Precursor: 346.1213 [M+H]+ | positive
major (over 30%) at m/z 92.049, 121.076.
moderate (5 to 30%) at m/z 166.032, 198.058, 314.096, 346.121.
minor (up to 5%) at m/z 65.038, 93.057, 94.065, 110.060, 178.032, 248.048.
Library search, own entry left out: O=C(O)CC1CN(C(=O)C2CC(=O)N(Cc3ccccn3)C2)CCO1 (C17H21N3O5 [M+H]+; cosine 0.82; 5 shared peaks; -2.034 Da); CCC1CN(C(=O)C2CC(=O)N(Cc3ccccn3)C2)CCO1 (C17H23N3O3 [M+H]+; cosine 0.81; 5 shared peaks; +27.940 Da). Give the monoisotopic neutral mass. 345.1147. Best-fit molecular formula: C17H19N3O3S. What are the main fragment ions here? 314.096 C16H16N3O2S+, 121.076 C7H9N2+, 92.049 C6H6N+. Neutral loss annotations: CH4O (methanol) to 314.096. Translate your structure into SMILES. COC(=O)c1c(NC(=O)CNCc2cccnc2)sc2c1CCC2. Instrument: Orbitrap ID-X. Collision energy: NCE 20/30/60 merged.
